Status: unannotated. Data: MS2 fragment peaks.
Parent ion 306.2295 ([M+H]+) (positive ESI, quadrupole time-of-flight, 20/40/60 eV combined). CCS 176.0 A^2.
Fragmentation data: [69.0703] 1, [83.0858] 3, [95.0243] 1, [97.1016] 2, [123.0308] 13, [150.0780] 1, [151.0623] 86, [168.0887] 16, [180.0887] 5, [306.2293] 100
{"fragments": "180.0887 C7H10N5O+; 168.0887 C6H10N5O+; 151.0623 C6H7N4O+; 123.0308 C4H3N4O+; 83.0858 C6H11+", "formula": "C16H27N5O", "smiles": "CCCC1(CCC)CCCN1C(=O)c1nc2n(n1)CCCN2"}
